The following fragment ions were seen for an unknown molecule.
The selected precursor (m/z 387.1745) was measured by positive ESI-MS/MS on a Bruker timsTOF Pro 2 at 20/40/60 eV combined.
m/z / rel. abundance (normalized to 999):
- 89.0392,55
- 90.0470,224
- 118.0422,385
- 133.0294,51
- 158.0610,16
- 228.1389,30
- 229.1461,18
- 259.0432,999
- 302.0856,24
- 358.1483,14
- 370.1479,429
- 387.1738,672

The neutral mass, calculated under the [M+H]+ assumption, is 387.1745 - 1.0073 = 386.1672 Da.
Formula: C21H26N2O3S, +2.1 ppm, RDBE 10 (one of 100 candidates at 10 ppm).
My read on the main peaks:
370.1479 C21H24NO3S+, loss of ammonia (H3N)
259.0432 C14H11O3S+, loss of C7H16N2
118.0422 C8H6O+, loss of C13H21N2O2S
90.0470 C7H6+, loss of C14H21N2O3S
89.0392 C7H5+, loss of C14H22N2O3S
Our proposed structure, CC(N)C1CCCN(C(=O)c2cccc(CS(=O)(=O)c3ccccc3)c2)C1, matches the formula C21H26N2O3S.
